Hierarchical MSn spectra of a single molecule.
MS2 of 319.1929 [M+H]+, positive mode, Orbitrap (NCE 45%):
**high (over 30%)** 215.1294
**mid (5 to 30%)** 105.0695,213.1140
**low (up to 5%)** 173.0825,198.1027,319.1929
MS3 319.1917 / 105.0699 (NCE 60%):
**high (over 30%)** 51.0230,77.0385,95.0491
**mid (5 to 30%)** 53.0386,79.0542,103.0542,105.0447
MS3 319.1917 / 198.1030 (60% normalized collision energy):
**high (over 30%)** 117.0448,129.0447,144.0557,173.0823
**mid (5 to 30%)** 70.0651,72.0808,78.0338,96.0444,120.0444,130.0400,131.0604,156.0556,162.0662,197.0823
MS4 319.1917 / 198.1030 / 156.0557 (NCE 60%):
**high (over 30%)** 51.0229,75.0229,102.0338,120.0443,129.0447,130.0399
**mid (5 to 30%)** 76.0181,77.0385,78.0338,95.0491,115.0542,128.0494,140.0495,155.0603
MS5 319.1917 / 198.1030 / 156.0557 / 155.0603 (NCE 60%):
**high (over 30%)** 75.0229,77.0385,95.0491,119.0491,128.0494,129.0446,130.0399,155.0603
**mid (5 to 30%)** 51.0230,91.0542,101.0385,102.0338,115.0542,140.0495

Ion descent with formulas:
C20H23N4+, minus C12H14N4 gives C8H9+
C20H23N4+, minus C8H11N gives C12H12N3+, minus C3H6 gives C9H6N3+
{"formula": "C20H22N4", "class": "Benzodiazines", "smiles": "CC(Nc1nc(N2CCCC2)nc2ccccc12)c1ccccc1", "name": "importazole"}
